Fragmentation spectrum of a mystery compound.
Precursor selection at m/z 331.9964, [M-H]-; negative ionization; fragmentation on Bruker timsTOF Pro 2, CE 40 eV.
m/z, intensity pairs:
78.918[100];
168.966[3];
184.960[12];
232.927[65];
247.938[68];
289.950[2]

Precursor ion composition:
C12H15BrNO3S-
Write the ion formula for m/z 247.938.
C7H7BrNO2S-
Which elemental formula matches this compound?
C12H16BrNO3S
Double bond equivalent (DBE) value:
5
Report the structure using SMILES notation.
O=S(=O)(NC(CO)CC=C)c1cc(C)cc(Br)c1
